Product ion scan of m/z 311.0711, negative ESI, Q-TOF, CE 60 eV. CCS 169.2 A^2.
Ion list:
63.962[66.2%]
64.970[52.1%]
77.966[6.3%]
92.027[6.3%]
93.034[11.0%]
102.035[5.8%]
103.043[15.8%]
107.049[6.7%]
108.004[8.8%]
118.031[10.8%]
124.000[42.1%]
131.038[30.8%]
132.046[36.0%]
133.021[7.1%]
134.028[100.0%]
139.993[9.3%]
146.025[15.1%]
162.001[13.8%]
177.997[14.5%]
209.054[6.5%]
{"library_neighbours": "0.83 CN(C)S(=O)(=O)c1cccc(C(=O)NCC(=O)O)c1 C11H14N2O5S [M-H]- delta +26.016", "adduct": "[M-H]-", "neutral_mass": "312.0780", "formula": "C13H16N2O5S", "fragments": "177.997 C8H4NO2S-; 134.028 C4H8NO2S-; 132.046 C8H6NO-; 131.038 C8H5NO-; 124.000 C6H4OS-; 103.043 C7H5N-; 64.970 HO2S-; 63.962 O2S-", "smiles": "O=C(O)CNC(=O)c1cccc(S(=O)(=O)NCC2CC2)c1"}
